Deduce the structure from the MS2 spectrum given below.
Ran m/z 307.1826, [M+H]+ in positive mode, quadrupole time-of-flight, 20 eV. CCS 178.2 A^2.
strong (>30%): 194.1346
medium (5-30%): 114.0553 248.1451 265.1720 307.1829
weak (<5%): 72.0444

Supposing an [M+H]+ ion, M works out to 307.1826 - 1.0073 = 306.1753 Da.
formula_candidates=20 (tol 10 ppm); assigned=C17H23FN2O2; error=+3.2 ppm; rdbe=7
Peak-by-peak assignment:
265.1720 C15H22FN2O+, loss of ketene (C2H2O)
248.1451 C15H19FNO+, loss of C2H5NO
194.1346 C12H17FN+, loss of C5H7NO2
114.0553 C5H8NO2+, loss of C12H16FN
The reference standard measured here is N-(3-{4-[(4-fluorophenyl)methyl]piperidin-1-yl}-3-oxopropyl)acetamide, C17H23FN2O2, c1cc(F)ccc1CC1CCN(C(=O)CCNC(C)=O)CC1.
